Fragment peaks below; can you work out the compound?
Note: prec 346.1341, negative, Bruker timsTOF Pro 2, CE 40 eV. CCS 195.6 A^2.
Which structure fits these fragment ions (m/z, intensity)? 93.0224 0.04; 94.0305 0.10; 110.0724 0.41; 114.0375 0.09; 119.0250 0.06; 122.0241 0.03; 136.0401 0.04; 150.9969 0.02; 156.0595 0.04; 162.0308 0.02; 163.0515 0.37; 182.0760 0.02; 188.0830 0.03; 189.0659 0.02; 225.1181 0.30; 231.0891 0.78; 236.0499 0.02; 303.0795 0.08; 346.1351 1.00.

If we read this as [M-H]-, the neutral should be 346.1341 + 1.0073 = 347.1414 Da.
Taking C16H21N5O2S from the 63 candidates at 10 ppm (-0.6 ppm error, RDBE 9).
Formulas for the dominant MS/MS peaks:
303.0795 C13H13N5O2S-, loss of C3H7
225.1181 C10H17N4S-, loss of C6H3NO2
163.0515 C8H7N2O2-, loss of C8H13N3S
119.0250 C6H3N2O-, loss of C10H17N3OS
94.0305 C5H4NO-, loss of C11H16N4OS
Substructure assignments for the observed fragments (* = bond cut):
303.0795 *Cc1nsc(N2CCN(C(=O)c3ccc(=O)[nH]c3)CC2)n1
225.1181 *N1CCN(c2nc(CC(C)C)ns2)CC1
94.0305 *c1ccc(=O)[nH]c1
Result: 5-{4-[3-(2-methylpropyl)-1,2,4-thiadiazol-5-yl]piperazine-1-carbonyl}-1,2-dihydropyridin-2-one | C16H21N5O2S | CC(C)Cc1nsc(N2CCN(C(=O)c3ccc(=O)[nH]c3)CC2)n1
